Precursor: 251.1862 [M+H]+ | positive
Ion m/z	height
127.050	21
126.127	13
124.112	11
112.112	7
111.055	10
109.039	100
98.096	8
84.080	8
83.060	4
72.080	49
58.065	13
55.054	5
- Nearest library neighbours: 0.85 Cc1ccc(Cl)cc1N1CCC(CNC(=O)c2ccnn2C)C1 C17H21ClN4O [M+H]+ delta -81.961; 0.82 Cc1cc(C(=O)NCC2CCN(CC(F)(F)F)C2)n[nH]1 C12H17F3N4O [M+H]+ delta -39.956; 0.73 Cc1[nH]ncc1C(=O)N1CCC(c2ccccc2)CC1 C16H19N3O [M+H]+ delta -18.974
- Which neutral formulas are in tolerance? C13H22N4O (-1.7 ppm), C12H26O5 (+3.6 ppm)
- Formula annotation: C13H22N4O
- Determine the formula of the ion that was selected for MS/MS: C13H23N4O+
- Major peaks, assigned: 109.039 C5H5N2O+; 72.080 C4H10N+; 58.065 C3H8N+
- Any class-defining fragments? 84.080 = tetrahydropyridinium (piperidine type)
- What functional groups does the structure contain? amide; tertiary amine; piperidine; pyrazole
- What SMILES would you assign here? CCN1CCCC(CNC(=O)c2ccn(C)n2)C1
- Instrument: Orbitrap ID-X
- Collision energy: 60% (normalized)
